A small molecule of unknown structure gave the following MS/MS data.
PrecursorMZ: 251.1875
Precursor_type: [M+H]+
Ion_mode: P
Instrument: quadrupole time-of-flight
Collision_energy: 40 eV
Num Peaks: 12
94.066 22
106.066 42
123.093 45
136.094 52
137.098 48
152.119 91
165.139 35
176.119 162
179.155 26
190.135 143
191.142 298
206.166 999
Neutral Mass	250.1794
Neutral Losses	CH3NO (formamide (or NH3 + CO)) to 206.166
Formula	C13H22N4O
Rdbe	5
Groups	amide, aniline nitrogen, pyrimidine
Smiles	CC(C)C(Nc1ccnc(C(C)(C)C)n1)C(N)=O
